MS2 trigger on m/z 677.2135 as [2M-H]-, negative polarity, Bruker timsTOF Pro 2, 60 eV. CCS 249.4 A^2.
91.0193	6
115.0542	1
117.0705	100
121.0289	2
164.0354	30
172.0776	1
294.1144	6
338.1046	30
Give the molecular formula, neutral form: C19H17NO5. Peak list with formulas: 338.1046 C19H16NO5-; 294.1144 C18H16NO3-; 164.0354 C8H6NO3-; 117.0705 C9H9-; 91.0193 C6H3O-. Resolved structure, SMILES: O=C(O)C1CN(C(=O)c2cccc3c2OCO3)CC1c1ccccc1.
